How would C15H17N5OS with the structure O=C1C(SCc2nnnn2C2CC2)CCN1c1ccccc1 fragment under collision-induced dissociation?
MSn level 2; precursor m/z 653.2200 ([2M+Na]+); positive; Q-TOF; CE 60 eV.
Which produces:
strong (>30%): 255.0572
medium (5-30%): 214.0302 [C10H9NNaOS+] 295.0879
weak (<5%): 310.0983
Collision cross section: 247.0
